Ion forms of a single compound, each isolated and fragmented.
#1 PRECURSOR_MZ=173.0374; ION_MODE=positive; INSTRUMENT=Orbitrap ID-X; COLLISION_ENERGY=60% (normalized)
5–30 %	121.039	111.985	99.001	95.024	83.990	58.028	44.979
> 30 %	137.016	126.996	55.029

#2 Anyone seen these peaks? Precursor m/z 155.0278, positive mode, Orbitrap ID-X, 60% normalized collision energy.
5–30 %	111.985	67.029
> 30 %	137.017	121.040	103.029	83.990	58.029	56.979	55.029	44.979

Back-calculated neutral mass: 172.0301 from 173.0374 as [M+H]+; 172.0311 from 155.0278 as [M+H-H2O]+.
Formula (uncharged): C6H8N2O2S. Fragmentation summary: from the [M+H]+ precursor, 137.016 C6H5N2S+; 126.996 C4H3N2OS+; 111.985 C4H2NOS+; 99.001 C3H3N2S+; 83.990 C3H2NS+. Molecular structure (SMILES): c1(NCC)scnc1C(=O)O.
